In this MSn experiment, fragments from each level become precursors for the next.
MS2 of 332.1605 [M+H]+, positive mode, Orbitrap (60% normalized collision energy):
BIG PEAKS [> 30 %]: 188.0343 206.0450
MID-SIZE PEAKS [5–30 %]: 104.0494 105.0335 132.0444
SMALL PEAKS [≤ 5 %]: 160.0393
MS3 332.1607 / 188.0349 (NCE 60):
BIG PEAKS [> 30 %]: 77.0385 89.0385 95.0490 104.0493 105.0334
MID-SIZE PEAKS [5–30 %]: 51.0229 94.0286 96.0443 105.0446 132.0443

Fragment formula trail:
C17H22N3O4+, minus C7H16N2O gives C10H6NO3+
{"formula": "C17H21N3O4", "smiles": "CNC(=O)C(CC(C)C)NC(=O)c1ccc(-c2ccco2)[nH]c1=O"}
